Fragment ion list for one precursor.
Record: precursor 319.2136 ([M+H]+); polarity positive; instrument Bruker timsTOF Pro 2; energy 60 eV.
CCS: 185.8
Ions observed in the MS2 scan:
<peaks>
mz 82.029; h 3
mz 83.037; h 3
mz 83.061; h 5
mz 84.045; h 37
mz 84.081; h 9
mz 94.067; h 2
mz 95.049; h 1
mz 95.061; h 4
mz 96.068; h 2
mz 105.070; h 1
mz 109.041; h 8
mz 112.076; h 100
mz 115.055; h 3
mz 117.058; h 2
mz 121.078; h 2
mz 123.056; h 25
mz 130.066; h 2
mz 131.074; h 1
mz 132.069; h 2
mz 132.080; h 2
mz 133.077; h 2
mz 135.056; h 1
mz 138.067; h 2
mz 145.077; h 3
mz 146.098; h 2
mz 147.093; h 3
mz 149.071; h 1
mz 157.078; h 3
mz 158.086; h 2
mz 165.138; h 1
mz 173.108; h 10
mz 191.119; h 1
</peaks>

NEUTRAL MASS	318.2056
PRECURSOR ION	C17H27N4O2+
FRAGMENTS	173.108 C11H13N2+, 123.056 C6H7N2O+, 112.076 C6H10NO+, 84.081 C5H10N+, 84.045 C4H6NO+
FORMULA	C17H26N4O2
RDBE	7
GROUPS	amide; lactam; pyrazole
SMILES	C1(c2nn(C)cc2C(=O)NC2CC(=O)N(CC)C2)CCCCC1
